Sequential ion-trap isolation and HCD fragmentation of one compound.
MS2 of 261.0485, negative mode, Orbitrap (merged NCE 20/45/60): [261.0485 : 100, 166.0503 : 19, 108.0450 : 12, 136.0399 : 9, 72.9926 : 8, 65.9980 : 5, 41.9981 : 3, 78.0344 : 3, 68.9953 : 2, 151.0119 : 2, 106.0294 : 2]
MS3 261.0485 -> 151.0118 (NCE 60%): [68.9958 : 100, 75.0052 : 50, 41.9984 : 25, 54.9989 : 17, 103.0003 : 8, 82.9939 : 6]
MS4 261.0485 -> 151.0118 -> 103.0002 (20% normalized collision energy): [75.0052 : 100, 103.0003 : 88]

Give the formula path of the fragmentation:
C10H8F3N2O3- -(C3H7FO3)-> C7HF2N2-
1. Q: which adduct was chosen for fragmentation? [M-H]-
2. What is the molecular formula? C10H9F3N2O3
3. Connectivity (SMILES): O=C(Nc1cc(C(F)(F)F)no1)C1C2COCC21
